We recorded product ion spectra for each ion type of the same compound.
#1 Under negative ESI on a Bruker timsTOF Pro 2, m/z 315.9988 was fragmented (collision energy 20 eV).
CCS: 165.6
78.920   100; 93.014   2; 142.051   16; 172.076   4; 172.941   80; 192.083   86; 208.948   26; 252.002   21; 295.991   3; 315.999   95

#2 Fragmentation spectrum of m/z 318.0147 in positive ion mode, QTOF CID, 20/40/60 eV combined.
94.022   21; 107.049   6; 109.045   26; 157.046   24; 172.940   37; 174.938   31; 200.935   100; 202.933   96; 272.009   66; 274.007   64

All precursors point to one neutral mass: 317.0061 from 315.9988 as [M-H]-, 317.0074 from 318.0147 as [M+H]+.
Question: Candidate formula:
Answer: C12H13BrFNO3
Question: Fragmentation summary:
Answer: from the [M+H]+ precursor, 272.009 C11H12BrFNO+, 200.935 C7H3BrFO+, 172.940 C6H3BrF+, 109.045 C7H6F+, 94.022 C6H3F+
Question: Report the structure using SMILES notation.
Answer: C(NC(=O)c1cc(Br)ccc1F)(C(=O)O)C(C)C
